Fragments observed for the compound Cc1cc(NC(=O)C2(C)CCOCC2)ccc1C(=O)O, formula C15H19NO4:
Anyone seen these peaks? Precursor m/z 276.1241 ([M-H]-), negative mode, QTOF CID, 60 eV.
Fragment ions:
(106.0664 999); (107.0487 58); (132.0469 23); (134.0628 112)
Ion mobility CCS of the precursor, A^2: 168.8
